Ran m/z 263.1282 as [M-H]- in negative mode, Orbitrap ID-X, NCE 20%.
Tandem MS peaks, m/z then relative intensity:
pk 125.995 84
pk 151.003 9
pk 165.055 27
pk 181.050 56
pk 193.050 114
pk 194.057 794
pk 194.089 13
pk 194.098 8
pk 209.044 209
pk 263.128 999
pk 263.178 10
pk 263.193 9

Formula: C15H20O4
Groups: ketone, prenyl
Smiles: CC(C)=CCC1(CC=C(C)C)C(=O)C(O)=C(O)C1=O
Name: hulupinic acid
